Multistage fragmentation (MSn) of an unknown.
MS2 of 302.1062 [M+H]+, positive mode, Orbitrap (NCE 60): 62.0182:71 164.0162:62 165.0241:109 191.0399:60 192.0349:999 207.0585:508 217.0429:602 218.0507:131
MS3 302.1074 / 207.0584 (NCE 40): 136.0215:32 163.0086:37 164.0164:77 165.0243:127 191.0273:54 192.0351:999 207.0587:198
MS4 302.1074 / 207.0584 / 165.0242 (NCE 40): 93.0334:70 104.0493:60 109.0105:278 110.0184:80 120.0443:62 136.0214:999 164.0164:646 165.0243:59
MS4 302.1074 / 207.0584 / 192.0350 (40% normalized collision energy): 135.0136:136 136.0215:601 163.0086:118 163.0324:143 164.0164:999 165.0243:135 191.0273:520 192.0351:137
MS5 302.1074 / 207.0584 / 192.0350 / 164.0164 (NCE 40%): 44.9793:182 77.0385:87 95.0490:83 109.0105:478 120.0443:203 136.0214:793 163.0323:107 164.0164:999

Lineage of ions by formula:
C14H16N5OS+, minus C4H5N3 gives C10H11N2OS+, minus C2H4N gives C8H7NOS+
C14H16N5OS+, minus C4H5N3 gives C10H11N2OS+, minus CH3 gives C9H8N2OS+, minus CH2N gives C8H6NOS+
formula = C14H15N5OS
smiles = COc1ccc(C)c2sc(N3CC(n4nccn4)C3)nc12
name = 4-methoxy-7-methyl-2-[3-(2H-1,2,3-triazol-2-yl)azetidin-1-yl]-1,3-benzothiazole
